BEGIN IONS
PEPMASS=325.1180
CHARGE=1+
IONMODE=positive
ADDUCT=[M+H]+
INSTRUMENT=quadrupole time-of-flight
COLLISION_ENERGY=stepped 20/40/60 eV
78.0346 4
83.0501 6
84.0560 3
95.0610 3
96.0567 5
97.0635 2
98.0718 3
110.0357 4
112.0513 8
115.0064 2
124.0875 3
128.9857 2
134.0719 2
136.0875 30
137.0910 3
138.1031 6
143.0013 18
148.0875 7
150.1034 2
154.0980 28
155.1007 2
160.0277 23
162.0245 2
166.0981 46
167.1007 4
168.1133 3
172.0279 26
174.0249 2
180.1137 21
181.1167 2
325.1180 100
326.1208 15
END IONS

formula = C13H17ClN6O2
smiles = n1nc(C2OCCC2CNc2nc(OC)ncc2Cl)[nH]c1C
